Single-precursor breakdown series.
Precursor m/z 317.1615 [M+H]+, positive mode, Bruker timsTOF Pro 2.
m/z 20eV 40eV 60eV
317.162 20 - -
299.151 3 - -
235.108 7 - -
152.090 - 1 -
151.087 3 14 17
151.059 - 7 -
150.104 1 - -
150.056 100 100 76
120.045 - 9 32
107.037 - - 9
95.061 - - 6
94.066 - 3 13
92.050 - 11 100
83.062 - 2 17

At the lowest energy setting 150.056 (C8H8NO2+) is the base peak; at the highest, 92.050 (C6H6N+) is.
- Which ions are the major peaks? 151.087 C8H11N2O+; 150.056 C8H8NO2+; 120.045 C7H6NO+; 94.066 C6H8N+; 92.050 C6H6N+; 83.062 C4H7N2+
- Which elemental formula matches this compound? C16H20N4O3
- Name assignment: 2-methoxy-6-methyl-N-[(2S,3S)-2-(1-methyl-1H-pyrazol-5-yl)oxolan-3-yl]pyridine-3-carboxamide
- Report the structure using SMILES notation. COc1nc(C)ccc1C(=O)NC1CCOC1c1ccnn1C
